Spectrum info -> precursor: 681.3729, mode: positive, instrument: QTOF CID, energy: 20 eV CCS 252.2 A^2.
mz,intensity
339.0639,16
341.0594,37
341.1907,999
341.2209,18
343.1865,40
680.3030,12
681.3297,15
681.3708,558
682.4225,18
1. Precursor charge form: [2M+H]+
2. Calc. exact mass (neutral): 340.1821
3. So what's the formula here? C17H28N2O3S
4. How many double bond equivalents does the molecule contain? 5
